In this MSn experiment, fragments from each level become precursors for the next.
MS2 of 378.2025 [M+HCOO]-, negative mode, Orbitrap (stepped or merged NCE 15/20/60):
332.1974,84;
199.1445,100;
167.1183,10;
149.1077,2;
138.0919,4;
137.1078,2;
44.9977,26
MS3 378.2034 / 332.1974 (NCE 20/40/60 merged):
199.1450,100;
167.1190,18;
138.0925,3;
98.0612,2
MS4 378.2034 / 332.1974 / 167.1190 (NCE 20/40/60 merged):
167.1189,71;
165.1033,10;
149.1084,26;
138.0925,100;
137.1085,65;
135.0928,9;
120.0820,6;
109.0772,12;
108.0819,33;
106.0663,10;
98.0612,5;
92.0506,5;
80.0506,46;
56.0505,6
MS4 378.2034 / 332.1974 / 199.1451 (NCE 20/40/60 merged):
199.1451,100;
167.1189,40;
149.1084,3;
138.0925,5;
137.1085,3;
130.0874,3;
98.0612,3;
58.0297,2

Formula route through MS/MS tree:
C19H28N3O5-, minus CH2O2 gives C18H26N3O3-, minus C9H11NO2 gives C9H15N2O-
C19H28N3O5-, minus CH2O2 gives C18H26N3O3-, minus C8H7NO gives C10H19N2O2-
1. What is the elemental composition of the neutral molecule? C18H27N3O3
2. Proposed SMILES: COCC(C)NC(=O)C1CCCN(C(=O)Nc2cccc(C)c2)C1
